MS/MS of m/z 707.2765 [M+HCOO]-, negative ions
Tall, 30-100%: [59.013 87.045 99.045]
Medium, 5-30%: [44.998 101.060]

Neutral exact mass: 662.2786. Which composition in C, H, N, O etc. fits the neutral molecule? C30H46O16. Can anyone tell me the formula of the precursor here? C31H47O18-. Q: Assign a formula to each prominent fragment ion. 101.060 C5H9O2-, 99.045 C5H7O2-, 87.045 C4H7O2-, 59.013 C2H3O2-, 44.998 CHO2-. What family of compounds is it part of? Lipids and lipid-like molecules > Saccharolipids. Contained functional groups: ester; alcohol; glycoside. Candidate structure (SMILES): CC=C(C)C(=O)OC1C(OC2(COC(=O)CC(C)C)OC(COC(=O)C(C)C)C(OC(C)=O)C2O)OC(COC(C)=O)C(O)C1O. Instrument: Orbitrap ID-X. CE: stepped or merged NCE 15/20/60.
